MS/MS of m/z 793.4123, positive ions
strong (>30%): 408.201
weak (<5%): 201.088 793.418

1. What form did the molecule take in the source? [2M+Na]+
2. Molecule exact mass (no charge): 385.2114
3. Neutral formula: C20H27N5O3
4. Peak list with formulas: 408.201 C20H27N5NaO3+
5. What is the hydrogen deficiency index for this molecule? 10
6. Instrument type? Bruker timsTOF Pro 2
7. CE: 20/40/60 eV combined
8. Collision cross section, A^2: 277.6
